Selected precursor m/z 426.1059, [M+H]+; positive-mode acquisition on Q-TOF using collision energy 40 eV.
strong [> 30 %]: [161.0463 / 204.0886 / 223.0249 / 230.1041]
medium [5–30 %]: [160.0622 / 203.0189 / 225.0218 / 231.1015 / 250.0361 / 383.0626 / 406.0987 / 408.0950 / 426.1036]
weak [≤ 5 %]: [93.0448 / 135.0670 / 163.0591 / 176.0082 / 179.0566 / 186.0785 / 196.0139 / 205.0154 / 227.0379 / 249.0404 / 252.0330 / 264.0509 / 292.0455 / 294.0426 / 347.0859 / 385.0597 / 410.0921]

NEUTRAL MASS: 425.0979
FORMULA: C17H15ClF3N7O
GROUPS: amide, pyridine, piperazine, pyrimidine, trifluoromethyl, aryl chloride
SMILES: Cc1ccnc2nc(C(=O)N3CCN(c4ncc(C(F)(F)F)cc4Cl)CC3)nn12
